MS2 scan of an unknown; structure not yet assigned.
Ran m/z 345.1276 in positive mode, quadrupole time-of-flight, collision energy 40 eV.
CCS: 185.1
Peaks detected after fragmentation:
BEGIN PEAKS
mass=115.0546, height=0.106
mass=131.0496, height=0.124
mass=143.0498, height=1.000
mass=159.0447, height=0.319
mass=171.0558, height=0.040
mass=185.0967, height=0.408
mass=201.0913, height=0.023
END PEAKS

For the [M+H]+ case the neutral comes to 345.1276 - 1.0073 = 344.1203 Da.
81 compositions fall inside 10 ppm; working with C18H20N2O3S (+2.5 ppm; RDBE 10).
The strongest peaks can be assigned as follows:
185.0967 C13H13O+, loss of C5H8N2O2S
143.0498 C10H7O+, loss of C8H14N2O2S
115.0546 C9H7+, loss of C9H14N2O3S
Explained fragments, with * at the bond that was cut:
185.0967 *c1ccc2cc(OCCC)ccc2c1
143.0498 *Oc1ccc2cc(*)ccc2c1
Formula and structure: C18H20N2O3S; c1(C)cc(C)n(S(=O)(=O)c2ccc3cc(OCCC)ccc3c2)n1
